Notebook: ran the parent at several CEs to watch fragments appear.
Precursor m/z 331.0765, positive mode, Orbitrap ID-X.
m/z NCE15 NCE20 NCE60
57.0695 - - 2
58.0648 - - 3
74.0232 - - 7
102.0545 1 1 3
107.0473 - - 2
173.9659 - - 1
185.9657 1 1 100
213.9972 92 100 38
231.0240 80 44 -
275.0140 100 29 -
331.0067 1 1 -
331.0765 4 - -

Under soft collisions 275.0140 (C8H12BrN4O2+) leads; under hard collisions 185.9657 (C5H5BrN3+) leads.
adduct	[M+H]+
fragments	275.0140 C8H12BrN4O2+, 231.0240 C7H12BrN4+, 213.9972 C7H9BrN3+, 185.9657 C5H5BrN3+
formula	C12H19BrN4O2
smiles	CC(C)(C)OC(=O)NCCCNc1ncc(Br)cn1
name	tert-Butyl (3-((5-bromopyrimidin-2-yl)amino)propyl)carbamate
